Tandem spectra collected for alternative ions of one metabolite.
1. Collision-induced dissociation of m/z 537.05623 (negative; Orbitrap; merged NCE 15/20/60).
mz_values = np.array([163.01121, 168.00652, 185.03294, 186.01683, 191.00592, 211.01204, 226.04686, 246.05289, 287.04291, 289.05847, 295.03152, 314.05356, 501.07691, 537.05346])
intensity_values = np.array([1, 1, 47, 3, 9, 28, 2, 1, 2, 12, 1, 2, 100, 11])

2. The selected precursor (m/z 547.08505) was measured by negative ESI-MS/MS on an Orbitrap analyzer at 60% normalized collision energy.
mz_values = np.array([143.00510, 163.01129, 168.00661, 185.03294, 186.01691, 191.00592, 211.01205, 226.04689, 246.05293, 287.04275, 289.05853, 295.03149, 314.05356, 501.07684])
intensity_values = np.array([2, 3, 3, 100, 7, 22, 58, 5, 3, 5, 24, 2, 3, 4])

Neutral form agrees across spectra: 502.0868 from 537.05623 as [M+Cl]-, 502.0868 from 547.08505 as [M+HCOO]-.
Q: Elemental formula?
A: C24H12F6N4O2
Q: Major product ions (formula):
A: from the [M+Cl]- precursor, 501.07691 C24H11F6N4O2-; 211.01204 C9H2F3N2O-; 191.00592 C9HF2N2O-; 186.01683 C8H3F3NO-; 185.03294 C8H4F3N2-
Q: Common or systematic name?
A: DJ-V-159
Q: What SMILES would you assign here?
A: N#Cc1ccc(NC(=O)c2cccc(C(=O)Nc3ccc(C#N)c(C(F)(F)F)c3)c2)cc1C(F)(F)F
